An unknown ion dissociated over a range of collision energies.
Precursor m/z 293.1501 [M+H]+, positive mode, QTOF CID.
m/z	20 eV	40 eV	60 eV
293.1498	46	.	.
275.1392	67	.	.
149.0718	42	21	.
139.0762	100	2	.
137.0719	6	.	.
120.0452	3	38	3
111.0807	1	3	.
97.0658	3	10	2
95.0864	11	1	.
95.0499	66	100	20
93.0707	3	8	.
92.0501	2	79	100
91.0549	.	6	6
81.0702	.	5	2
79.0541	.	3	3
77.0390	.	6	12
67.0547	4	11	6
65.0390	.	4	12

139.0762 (C8H11O2+) dominates at low energy and 92.0501 (C6H6N+) at high energy.
Question: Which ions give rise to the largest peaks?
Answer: 275.1392 C15H19N2O3+; 149.0718 C8H9N2O+; 139.0762 C8H11O2+; 120.0452 C7H6NO+; 97.0658 C6H9O+; 95.0864 C7H11+; 95.0499 C6H7O+; 92.0501 C6H6N+
Question: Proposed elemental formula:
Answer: C15H20N2O4
Question: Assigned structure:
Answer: Cc1cccc(C(=O)NCC(C(=O)O)C2CCOCC2)n1
